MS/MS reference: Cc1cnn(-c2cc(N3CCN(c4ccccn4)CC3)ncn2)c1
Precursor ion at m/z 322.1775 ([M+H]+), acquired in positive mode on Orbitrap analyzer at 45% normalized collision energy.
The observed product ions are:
abundant (30-100%): 121.0756 [C7H9N2+], 202.1087 [C10H12N5+]
less abundant (5-30%): 147.0914 [C9H11N2+], 228.1246 [C12H14N5+]
low abundance (0-5%): 96.0439, 119.0600 [C7H7N2+], 175.0977, 322.1782 [C17H20N7+]
